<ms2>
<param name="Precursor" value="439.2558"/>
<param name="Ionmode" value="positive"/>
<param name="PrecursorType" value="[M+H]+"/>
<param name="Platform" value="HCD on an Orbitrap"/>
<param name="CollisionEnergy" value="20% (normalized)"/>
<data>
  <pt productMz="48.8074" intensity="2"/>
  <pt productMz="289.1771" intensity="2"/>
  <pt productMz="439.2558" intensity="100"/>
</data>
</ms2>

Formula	C22H30N8O2
Smiles	COCCn1cnc2c(N3CC4CN(C(=O)c5cc(C(C)(C)C)[nH]n5)CC4C3)ncnc21
